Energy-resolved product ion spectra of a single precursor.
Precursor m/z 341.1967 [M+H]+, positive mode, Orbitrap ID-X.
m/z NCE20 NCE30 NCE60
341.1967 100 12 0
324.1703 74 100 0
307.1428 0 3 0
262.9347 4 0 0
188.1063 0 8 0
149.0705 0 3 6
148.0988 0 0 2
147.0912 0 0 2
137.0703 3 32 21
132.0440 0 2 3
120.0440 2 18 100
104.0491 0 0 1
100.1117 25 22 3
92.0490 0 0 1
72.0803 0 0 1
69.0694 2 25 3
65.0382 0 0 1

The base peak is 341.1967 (C19H25N4O2+) when the collision energy is low and 120.0440 (C7H6NO+) when it is high.
Which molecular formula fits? C19H24N4O2. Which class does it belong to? Phenol ethers. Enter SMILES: N=C(N)c1ccc(OCCCCCOc2ccc(C(=N)N)cc2)cc1. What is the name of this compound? pentamidine.
